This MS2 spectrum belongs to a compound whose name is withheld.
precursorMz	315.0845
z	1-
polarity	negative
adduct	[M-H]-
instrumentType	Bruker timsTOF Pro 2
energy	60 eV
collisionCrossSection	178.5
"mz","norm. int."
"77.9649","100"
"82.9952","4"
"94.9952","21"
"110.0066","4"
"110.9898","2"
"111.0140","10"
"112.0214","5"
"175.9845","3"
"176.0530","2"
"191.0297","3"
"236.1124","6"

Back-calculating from [M-H]-, 315.0845 + 1.0073 yields a neutral mass of 316.0918 Da.
65 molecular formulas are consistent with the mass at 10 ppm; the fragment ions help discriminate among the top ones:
C13H20N2O3S2 +0.8 ppm, 100%
C8H15F3N6O2S -3.6 ppm, 100%
C10H18F2N2O5S +4.2 ppm, 100%
C9H19F2N4O2PS -5.3 ppm, 100%
Rather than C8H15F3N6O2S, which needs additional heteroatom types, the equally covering C13H20N2O3S2 is selected (+0.8 ppm, RDBE 5).
Major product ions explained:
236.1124 C13H18NOS-, loss of HNO2S
175.9845 C5H6NO2S2-, loss of C8H13NO
112.0214 C5H6NS-, loss of C8H13NO3S
110.0066 C5H4NS-, loss of C8H15NO3S
94.9952 C5H3S-, loss of C8H16N2O3S
77.9649 NO2S-, loss of C13H19NOS
For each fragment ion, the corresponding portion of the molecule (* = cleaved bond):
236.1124 *c1cc(C)c(C(=O)N2CCC(C)(CC)C2)s1
175.9845 *c1sc(S(N)(=O)=O)cc1C
94.9952 *c1cc(C)c(*)s1
77.9649 *S(N)(=O)=O
Hence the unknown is CCC1(C)CCN(C(=O)c2sc(S(N)(=O)=O)cc2C)C1, corresponding to C13H20N2O3S2.
